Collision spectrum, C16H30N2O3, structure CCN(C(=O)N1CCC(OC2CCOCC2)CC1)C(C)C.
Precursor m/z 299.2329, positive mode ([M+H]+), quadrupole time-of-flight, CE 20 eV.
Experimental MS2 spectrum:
<mz_array>72.0444 84.0808 110.0602 114.0917 128.0710 168.1387 197.1656 212.1284 299.2332</mz_array>
<intensity_array>36 7 2 100 12 6 9 7 20</intensity_array>
Collision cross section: 170.6
